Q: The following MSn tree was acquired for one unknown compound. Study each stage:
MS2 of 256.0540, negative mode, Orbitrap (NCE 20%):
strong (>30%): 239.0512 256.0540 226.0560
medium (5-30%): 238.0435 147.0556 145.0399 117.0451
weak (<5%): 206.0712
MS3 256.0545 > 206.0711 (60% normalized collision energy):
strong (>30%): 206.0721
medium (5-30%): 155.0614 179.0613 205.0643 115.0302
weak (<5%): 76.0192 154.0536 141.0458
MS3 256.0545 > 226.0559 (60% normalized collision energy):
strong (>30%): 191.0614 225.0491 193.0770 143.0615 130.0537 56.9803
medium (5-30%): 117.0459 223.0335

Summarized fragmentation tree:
C13H10N3OS- -(H2OS)-> C13H8N3-
C13H10N3OS- -(NO)-> C13H10N2S-
1. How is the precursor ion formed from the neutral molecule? [M-H]-
2. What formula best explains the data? C13H11N3OS
3. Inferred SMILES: ON=C(Cc1nc2ccccc2[nH]1)c1cccs1
